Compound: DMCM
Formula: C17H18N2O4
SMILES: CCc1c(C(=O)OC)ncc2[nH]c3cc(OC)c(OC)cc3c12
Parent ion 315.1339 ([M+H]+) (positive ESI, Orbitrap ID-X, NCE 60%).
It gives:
mz[182.084]=4 / mz[194.084]=6 / mz[209.071]=5 / mz[210.079]=5 / mz[211.087]=54 / mz[223.087]=3 / mz[224.095]=6 / mz[239.082]=100 / mz[240.090]=13 / mz[255.114]=11
